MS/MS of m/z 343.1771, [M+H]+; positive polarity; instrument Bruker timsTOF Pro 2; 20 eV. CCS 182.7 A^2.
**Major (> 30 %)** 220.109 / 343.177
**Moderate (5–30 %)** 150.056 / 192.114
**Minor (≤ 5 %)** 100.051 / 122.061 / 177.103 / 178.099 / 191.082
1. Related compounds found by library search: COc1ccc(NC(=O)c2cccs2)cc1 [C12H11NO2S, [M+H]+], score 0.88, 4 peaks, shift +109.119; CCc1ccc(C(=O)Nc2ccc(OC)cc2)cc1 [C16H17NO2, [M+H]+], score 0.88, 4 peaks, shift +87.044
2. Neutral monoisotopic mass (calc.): 342.1692
3. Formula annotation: C18H22N4O3
4. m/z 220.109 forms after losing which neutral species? C7H9NO
5. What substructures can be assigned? amide, pyrrolidine
6. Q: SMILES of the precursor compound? Cc1nnc(C23CCCC2CN(C(=O)c2oc(C4CC4)nc2C)C3)o1
